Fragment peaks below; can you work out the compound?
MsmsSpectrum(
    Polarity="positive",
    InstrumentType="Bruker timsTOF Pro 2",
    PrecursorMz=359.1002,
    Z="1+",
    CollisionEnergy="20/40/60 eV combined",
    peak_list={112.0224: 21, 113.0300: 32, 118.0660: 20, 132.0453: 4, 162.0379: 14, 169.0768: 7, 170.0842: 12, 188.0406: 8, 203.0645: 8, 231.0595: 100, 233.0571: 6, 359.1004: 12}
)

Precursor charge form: [M+H]+. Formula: C17H18N4OS2. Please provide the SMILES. Cc1csc(CNc2cccc(C(=O)NC(C)c3nccs3)c2)n1.
